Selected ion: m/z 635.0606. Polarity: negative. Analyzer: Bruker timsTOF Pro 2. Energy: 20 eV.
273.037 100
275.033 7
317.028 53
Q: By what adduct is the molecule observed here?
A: [2M-H]-
Q: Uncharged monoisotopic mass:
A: 318.0344
Q: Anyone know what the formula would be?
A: C11H14N2O5S2
Q: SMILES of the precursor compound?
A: CC12COCC1CN(S(=O)(=O)c1csnc1C(=O)O)C2
Q: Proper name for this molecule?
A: 4-({3a-methyl-hexahydro-1H-furo[3,4-c]pyrrol-5-yl}sulfonyl)-1,2-thiazole-3-carboxylic acid
